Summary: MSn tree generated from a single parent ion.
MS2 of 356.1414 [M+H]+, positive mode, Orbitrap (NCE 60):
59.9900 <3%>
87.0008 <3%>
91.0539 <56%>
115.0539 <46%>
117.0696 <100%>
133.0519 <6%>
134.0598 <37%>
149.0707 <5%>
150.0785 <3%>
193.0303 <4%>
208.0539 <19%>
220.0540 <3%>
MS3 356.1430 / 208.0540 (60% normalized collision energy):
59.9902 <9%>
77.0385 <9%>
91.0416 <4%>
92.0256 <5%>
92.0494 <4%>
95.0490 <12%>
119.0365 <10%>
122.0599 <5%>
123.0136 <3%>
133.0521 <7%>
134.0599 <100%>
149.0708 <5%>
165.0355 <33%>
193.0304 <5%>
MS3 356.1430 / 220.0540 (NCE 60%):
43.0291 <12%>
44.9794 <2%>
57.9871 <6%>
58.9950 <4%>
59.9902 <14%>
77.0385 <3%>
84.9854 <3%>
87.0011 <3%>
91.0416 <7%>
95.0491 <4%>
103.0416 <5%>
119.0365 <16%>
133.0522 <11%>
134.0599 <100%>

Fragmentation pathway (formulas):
C19H22N3O2S+, minus C10H12O gives C9H10N3OS+
C19H22N3O2S+, minus C9H12O gives C10H10N3OS+
{"formula": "C19H21N3O2S", "smiles": "COc1ccc(-c2nc(SCC(Cc3ccccc3)OC)n[nH]2)cc1"}
